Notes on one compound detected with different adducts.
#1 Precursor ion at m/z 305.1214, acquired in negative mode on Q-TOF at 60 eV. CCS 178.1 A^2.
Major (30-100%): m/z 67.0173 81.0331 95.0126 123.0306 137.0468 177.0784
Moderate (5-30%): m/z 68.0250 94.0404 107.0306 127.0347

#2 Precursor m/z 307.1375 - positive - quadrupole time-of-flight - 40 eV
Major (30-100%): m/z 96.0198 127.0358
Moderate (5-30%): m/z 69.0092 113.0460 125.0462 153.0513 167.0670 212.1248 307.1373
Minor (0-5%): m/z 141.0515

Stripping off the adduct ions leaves 306.1287 from 305.1214 as [M-H]-; 306.1302 from 307.1375 as [M+H]+.
formula: C15H16F2N4O
fragments: from the [M+H]+ precursor, 212.1248 C12H16F2N+, 153.0513 C9H7F2+, 127.0358 C7H5F2+, 125.0462 C4H5N4O+, 96.0198 C3H2N3O+
smiles: C(c1ccc(F)c(F)c1)C1CCN(C(=O)c2nc[nH]n2)CC1
name: 4-[(3,4-difluorophenyl)methyl]-1-(1H-1,2,4-triazole-3-carbonyl)piperidine
